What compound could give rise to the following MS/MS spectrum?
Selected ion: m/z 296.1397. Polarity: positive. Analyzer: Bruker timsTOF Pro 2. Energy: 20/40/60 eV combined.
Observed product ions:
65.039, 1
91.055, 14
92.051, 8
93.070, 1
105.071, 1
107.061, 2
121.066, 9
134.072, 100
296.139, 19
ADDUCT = [M+H]+
FRAGMENTS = 134.072 C7H8N3+; 121.066 C8H9O+; 91.055 C7H7+
DIAGNOSTIC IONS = 91.055 = benzyl/tropylium
FORMULA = C17H17N3O2
RDBE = 11
SMILES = c1ccc(OC)c(CCC(=O)Nc2nc3ccccc3[nH]2)c1
